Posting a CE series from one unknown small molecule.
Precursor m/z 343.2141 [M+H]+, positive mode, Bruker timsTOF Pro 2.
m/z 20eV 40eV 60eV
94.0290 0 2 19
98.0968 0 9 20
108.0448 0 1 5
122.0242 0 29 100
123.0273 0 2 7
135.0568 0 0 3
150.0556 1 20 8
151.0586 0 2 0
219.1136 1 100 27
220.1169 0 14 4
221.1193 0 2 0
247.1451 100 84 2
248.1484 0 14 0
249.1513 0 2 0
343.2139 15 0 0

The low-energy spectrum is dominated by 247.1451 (C14H19N2O2+), the high-energy spectrum by 122.0242 (C6H4NO2+).
What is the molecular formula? C19H26N4O2. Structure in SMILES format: CCOc1ccc(C(=O)N2CCCCC2Cn2nc(C)cc2C)cn1.
